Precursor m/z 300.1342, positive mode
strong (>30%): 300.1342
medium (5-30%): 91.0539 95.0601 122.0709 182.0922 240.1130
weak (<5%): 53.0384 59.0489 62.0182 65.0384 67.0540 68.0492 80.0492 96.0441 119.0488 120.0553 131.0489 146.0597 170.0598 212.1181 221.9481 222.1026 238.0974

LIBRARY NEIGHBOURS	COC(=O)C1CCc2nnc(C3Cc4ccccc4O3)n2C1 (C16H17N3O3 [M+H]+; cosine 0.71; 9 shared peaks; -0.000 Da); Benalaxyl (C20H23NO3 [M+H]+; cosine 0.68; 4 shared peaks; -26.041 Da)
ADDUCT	[M+H]+
FORMULA	C16H17N3O3
SMILES	COC(=O)C1CCn2c(nnc2C2Cc3ccccc3O2)C1
INSTRUMENT	Orbitrap ID-X
COLLISION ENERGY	stepped or merged NCE 20/45/60
